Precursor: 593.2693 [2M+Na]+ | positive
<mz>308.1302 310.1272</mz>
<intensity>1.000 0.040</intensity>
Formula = C14H23NO3S
Rdbe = 4
Instrument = Bruker timsTOF Pro 2
Collision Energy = 20 eV
Ccs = 227.3
